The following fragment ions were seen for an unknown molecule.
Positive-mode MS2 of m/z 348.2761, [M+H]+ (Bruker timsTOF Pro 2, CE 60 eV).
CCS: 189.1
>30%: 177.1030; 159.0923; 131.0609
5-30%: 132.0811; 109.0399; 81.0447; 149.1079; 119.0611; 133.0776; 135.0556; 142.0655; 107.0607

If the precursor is [M+H]+, then M = 348.2761 - 1.0073 = 347.2688 Da.
How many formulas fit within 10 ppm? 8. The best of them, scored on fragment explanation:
C19H33N5O +0.9 ppm, 94%
C19H41NS2 +2.2 ppm, 0%
C16H34FN5O2 -2.4 ppm, 4%
C17H38N3O2P -3.9 ppm, 4%
C18H38ClN3O -4.4 ppm, 4%
Most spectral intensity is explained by C19H33N5O; it sits at +0.9 ppm with RDBE 6.
My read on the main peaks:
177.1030 C10H13N2O+, loss of C9H21N3
159.0923 C10H11N2+, loss of C9H23N3O
132.0811 C9H10N+, loss of C10H24N4O
131.0609 C8H7N2+, loss of C11H27N3O
109.0399 C5H5N2O+, loss of C14H29N3
What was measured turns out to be CCN1CCN(C(C)CNC(=O)c2c[nH]nc2C2CCCCC2)CC1, i.e. C19H33N5O.
